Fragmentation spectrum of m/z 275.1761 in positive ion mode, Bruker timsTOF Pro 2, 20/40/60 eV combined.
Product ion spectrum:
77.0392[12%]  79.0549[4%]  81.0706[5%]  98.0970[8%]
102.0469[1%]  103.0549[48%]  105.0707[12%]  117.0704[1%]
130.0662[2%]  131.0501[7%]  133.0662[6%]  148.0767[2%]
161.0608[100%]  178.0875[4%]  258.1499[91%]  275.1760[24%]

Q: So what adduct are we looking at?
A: [M+H]+
Q: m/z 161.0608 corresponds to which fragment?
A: C10H9O2+
Q: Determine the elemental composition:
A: C16H22N2O2
Q: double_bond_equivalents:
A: 7
Q: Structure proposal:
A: NCC1(NC(=O)c2cccc3c2CCOC3)CCCC1
